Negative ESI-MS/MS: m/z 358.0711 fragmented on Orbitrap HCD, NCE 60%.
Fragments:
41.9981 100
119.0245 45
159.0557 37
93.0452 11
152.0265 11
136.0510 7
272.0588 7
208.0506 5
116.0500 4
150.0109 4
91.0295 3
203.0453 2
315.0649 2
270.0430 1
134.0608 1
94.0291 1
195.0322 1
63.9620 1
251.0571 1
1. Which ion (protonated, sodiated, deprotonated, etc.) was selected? [M-H]-
2. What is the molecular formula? C16H14ClN5O3
3. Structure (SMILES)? NC(=O)c1ccc(NC(=O)c2ccc(Cl)c(N3CCNC3=O)c2)cn1
